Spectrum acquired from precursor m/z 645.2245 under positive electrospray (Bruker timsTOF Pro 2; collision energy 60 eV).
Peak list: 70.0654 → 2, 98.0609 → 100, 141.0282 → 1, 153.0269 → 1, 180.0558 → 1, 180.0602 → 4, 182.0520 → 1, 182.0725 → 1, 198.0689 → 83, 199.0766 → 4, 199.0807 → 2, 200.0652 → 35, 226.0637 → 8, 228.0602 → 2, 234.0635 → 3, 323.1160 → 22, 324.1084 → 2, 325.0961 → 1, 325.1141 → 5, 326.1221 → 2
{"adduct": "[2M+H]+", "neutral_mass": "322.1084", "formula": "C16H19ClN2O3", "fragments": "323.1160 C16H20ClN2O3+, 226.0637 C11H13ClNO2+, 198.0689 C10H13ClNO+, 98.0609 C5H8NO+", "smiles": "O=C1CCCC(C(=O)N2CCOC(c3cccc(Cl)c3)C2)N1"}
